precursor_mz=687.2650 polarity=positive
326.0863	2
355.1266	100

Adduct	[2M+Na]+
Neutral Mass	332.1372
Formula	C17H20N2O5
Fragments	355.1266 C17H20N2NaO5+
Rdbe	9
Instrument	Bruker timsTOF Pro 2
Collision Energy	stepped 20/40/60 eV
Ccs	242.6
